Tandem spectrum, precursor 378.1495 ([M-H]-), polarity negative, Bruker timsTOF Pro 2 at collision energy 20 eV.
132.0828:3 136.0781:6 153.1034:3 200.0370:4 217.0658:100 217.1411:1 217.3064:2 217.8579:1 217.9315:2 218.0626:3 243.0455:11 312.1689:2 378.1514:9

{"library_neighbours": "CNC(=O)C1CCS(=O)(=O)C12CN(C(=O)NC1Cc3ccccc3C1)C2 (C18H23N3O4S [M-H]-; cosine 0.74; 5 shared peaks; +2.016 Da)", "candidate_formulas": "C18H25N3O4S (+0.5 ppm), C9H24F3N9S2 (+5.2 ppm), C13H23ClFN7O3 (+8.7 ppm); 86 CHNOPSFCl formulas within 10 ppm", "formula": "C18H25N3O4S", "fragments": "153.1034 C8H13N2O-; 136.0781 C8H10NO-", "smiles": "CCc1cccc(CNC(=O)N2CC3(C2)C(C(=O)NC)CCS3(=O)=O)c1"}
